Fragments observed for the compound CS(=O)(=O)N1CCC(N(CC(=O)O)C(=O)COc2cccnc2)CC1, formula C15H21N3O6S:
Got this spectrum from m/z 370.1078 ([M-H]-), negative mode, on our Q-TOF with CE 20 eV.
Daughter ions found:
370.109 / 0.487
275.070 / 0.119
136.041 / 0.073
134.025 / 0.061
94.031 / 1.000
